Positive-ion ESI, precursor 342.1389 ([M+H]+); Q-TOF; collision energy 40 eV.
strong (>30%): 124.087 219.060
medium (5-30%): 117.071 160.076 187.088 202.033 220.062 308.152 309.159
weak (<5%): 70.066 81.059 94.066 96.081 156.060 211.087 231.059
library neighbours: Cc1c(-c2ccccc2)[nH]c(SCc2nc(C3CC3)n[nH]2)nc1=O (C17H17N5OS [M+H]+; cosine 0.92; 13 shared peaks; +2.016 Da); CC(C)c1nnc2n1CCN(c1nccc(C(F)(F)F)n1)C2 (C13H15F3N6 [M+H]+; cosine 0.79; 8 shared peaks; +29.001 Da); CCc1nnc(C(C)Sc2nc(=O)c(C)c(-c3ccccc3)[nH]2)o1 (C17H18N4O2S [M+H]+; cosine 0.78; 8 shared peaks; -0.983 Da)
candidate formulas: C13H22ClF2N3O3 (-0.4 ppm), C17H19N5OS (+1.7 ppm), C13H21F2NO7 (+8.8 ppm); 53 CHNOPSFCl formulas within 10 ppm
formula: C17H19N5OS
fragments: 219.060 C11H11N2OS+; 202.033 C11H8NOS+; 187.088 C11H11N2O+; 156.060 C6H10N3S+; 124.087 C6H10N3+
smiles: Cc1c(-c2ccccc2)[nH]c(SCc2n[nH]c(C(C)C)n2)nc1=O
